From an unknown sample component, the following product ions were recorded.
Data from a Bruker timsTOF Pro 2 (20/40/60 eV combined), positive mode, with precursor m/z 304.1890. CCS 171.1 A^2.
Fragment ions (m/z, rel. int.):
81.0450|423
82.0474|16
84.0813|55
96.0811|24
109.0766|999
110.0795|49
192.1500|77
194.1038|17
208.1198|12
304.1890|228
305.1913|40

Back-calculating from [M+H]+, 304.1890 - 1.0073 yields a neutral mass of 303.1817 Da.
We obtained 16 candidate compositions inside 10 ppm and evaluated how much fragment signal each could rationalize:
C11H22FN7O2 -0.6 ppm, 92%
C12H26N5O2P -2.3 ppm, 92%
C14H21N7O +3.2 ppm, 94%
We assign C14H21N7O, which fits the MS/MS peaks best (+3.2 ppm; RDBE = 8).
Given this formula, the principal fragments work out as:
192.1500 C11H18N3+, loss of C3H4N4O
109.0766 C6H9N2+, loss of C8H13N5O
84.0813 C5H10N+, loss of C9H12N6O; tetrahydropyridinium (piperidine type)
81.0450 C4H5N2+, loss of C10H17N5O
It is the C14H21N7O compound drawn as CCn1nccc1CN1CCCC(n2cnc(C(N)=O)n2)C1.
